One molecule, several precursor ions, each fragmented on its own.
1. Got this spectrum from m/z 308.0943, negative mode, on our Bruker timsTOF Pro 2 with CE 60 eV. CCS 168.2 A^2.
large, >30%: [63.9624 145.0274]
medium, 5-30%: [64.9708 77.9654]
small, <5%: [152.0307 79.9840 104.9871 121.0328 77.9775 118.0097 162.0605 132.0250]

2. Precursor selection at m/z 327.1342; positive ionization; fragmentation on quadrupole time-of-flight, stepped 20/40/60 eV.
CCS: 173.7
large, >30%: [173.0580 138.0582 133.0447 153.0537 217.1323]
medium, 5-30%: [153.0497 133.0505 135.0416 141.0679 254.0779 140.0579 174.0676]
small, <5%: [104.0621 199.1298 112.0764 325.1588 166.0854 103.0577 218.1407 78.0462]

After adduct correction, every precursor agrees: 309.1016 from 308.0943 as [M-H]-; 309.1004 from 327.1342 as [M+NH4]+.
formula: C13H18F3NO2S
fragments: from the [M+NH4]+ precursor, 173.0580 C9H8F3+, 138.0582 C4H12NO2S+, 133.0447 C9H6F+, 104.0621 C8H8+
smiles: CCCCS(=O)(=O)NC(C)c1cccc(C(F)(F)F)c1
